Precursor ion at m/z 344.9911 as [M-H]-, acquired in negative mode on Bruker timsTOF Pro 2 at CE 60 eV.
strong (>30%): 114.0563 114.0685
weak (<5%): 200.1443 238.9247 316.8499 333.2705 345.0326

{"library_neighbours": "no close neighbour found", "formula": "C12H15BrN2O3S", "name": "(1s,3s)-3-({[2-(3-bromothiophen-2-yl)ethyl]carbamoyl}amino)cyclobutane-1-carboxylic acid", "smiles": "O=C(NCCc1sccc1Br)NC1CC(C(=O)O)C1"}
